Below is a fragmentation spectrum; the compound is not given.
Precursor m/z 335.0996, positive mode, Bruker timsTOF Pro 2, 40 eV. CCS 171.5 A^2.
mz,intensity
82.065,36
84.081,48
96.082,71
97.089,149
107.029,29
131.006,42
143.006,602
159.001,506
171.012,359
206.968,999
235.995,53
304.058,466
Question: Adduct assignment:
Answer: [M+H]+
Question: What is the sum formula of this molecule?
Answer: C14H20ClFN2O2S
Question: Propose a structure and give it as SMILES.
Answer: CNCC1CCN(S(=O)(=O)c2cc(C)c(F)cc2Cl)CC1
